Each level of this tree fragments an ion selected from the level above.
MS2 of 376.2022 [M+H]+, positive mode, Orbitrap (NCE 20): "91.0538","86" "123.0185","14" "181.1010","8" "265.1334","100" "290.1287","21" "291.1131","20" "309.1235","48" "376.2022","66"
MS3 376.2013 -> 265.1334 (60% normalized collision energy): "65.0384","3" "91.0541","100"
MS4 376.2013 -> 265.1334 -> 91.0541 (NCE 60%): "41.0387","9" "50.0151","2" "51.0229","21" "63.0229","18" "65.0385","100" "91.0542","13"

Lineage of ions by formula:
C23H26N3O2+ -(C6H9NO)-> C17H17N2O+ -(C10H10N2O)-> C7H7+
1. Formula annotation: C23H25N3O2
2. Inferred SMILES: O=C(NC1CCCC1)c1cn(Cc2ccccc2)nc1OCc1ccccc1
